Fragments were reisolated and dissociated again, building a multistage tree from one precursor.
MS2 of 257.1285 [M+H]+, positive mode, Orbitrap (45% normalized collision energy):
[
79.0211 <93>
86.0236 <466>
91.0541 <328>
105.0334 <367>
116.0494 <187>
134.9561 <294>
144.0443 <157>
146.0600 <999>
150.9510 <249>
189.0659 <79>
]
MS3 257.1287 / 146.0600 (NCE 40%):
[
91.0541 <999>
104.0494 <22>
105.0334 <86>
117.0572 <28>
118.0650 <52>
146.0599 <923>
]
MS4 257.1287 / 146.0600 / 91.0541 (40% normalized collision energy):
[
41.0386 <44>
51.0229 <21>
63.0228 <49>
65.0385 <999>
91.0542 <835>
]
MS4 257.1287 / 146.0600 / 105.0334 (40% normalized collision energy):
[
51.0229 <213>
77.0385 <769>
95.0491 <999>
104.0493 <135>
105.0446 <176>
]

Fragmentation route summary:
C15H17N2O2+, minus C6H9NO gives C9H8NO+, minus C2HNO gives C7H7+
C15H17N2O2+, minus C6H9NO gives C9H8NO+, minus C2H3N gives C7H5O+
- Predicted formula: C15H16N2O2
- Assigned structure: O=C(NC1CCCC1)c1cnc(-c2ccccc2)o1
